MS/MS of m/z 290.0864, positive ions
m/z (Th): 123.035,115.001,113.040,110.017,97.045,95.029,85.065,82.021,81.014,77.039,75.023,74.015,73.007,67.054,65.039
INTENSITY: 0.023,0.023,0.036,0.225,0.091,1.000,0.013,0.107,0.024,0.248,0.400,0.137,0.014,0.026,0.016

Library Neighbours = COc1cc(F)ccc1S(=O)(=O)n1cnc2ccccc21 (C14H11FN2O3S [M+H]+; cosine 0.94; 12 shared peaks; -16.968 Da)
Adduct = [M+H]+
Formula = C12H16FNO4S
Fragments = 113.040 C6H6FO+, 110.017 C6H3FO+, 97.045 C6H6F+, 95.029 C6H4F+, 82.021 C5H3F+, 77.039 C6H5+, 75.023 C6H3+, 74.015 C6H2+
Groups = methoxy; sulfonamide; benzene ring; aryl fluoride
Smiles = Fc1ccc(OC)c(S(=O)(=O)NCC2CCCO2)c1
Instrument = Bruker timsTOF Pro 2
Collision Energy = 60 eV
Ccs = 157.9
